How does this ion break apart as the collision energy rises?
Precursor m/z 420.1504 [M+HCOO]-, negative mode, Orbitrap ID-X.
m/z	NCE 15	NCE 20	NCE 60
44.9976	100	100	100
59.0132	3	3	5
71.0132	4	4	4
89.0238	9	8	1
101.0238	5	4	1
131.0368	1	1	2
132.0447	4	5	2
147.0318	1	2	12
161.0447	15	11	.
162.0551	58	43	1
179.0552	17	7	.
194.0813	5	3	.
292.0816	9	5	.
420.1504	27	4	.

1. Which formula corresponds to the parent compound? C16H25NO9
2. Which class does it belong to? Organic oxygen compounds > Organooxygen compounds
3. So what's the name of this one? Simmondsin
4. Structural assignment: COC1CC(OC2OC(CO)C(O)C(O)C2O)C(=CC#N)C(O)C1OC
